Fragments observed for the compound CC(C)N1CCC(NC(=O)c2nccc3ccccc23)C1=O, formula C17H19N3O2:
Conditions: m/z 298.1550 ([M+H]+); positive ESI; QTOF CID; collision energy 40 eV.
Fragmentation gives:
155.0608 7 C10H7N2+
128.0501 100 C9H6N+
126.0919 7 C7H12NO+
84.0445 25 C4H6NO+
Collision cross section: 170.3
